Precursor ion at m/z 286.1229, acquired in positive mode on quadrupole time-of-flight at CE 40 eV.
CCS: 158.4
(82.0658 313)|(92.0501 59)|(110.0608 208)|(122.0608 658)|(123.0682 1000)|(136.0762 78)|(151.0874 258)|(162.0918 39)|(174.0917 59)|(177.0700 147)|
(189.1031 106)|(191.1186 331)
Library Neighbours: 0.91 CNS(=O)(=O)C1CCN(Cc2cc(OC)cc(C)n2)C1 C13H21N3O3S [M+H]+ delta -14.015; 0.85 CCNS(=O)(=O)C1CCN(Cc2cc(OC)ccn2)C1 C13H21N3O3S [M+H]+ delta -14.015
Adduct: [M+H]+
Neutral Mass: 285.1147
Formula: C12H19N3O3S
Precursor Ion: C12H20N3O3S+
Fragments: 191.1186 C11H15N2O+, 151.0874 C8H11N2O+, 123.0682 C7H9NO+, 122.0608 C7H8NO+, 82.0658 C5H8N+
Rdbe: 5
Smiles: CNS(=O)(=O)C1CCN(Cc2cc(OC)ccn2)C1
